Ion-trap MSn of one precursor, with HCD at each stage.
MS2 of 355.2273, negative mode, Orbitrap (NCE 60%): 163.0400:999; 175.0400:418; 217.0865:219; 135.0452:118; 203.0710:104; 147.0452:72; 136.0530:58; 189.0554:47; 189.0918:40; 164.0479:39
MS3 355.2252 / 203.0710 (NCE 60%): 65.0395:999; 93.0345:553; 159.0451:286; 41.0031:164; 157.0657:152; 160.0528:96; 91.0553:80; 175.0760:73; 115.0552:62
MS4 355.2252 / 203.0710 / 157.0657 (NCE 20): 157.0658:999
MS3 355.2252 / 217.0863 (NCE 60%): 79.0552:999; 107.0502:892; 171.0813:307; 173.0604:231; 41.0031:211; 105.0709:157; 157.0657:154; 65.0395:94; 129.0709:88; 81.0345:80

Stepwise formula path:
C23H31O3-, minus C11H20 gives C12H11O3-, minus CH2O2 gives C11H9O-
C23H31O3-, minus C10H18 gives C13H13O3-
ADDUCT: [M-H]-
FORMULA: C23H32O3
CLASS: Sesquiterpenoids
SMILES: CC(C)=CCCC(C)=CCCC(C)=CCc1c(O)cc(C)c(C=O)c1O
NAME: Ilicicolin B
